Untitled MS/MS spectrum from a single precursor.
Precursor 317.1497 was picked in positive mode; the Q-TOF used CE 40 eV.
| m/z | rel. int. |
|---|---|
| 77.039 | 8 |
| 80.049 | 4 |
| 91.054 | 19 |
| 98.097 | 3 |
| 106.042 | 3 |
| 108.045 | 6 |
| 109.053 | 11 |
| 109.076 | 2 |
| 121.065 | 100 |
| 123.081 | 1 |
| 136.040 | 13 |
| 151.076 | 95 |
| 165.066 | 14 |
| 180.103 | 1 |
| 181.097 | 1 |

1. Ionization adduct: [M+H]+
2. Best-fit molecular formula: C17H20N2O4
3. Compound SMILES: COc1ccc(CN(C)C(=O)c2ccn(C)c(=O)c2)c(OC)c1
4. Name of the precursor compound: N-[(2,4-dimethoxyphenyl)methyl]-N,1-dimethyl-2-oxo-1,2-dihydropyridine-4-carboxamide
